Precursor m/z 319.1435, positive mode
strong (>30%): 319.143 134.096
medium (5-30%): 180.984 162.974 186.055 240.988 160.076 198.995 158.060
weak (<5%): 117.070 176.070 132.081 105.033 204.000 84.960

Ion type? [M+H]+
Candidate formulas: C17H22ClF3 (0.0 ppm), C20H18N2O2 (-1.9 ppm), C13H18N8S (-4.1 ppm); 22 CHNOPSFCl formulas within 5 ppm
Candidate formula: C20H18N2O2
SMILES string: O=C(Cc1cc(-c2ccccc2)on1)N1CCc2ccccc2C1
Instrument: Orbitrap ID-X
Collision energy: NCE 20%
